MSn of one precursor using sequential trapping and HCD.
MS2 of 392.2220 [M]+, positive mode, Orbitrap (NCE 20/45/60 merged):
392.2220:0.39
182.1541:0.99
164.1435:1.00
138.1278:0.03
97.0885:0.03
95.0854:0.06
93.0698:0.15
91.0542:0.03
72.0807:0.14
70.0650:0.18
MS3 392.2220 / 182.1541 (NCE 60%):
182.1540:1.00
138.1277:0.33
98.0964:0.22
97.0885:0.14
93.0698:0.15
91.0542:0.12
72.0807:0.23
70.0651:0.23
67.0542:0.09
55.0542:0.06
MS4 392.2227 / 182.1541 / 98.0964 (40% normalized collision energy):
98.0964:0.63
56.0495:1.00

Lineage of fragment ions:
C25H30NO3+, minus C14H10O2 gives C11H20NO+, minus C5H8O gives C6H12N+
Formula: C25H30NO3+
Class: Benzenoids > Benzene and substituted derivatives > Diphenylmethanes
Smiles: O=C(OC1CC2CCC(C1)[N+]21CCCC1)C(O)(c1ccccc1)c1ccccc1
Name: Trospium
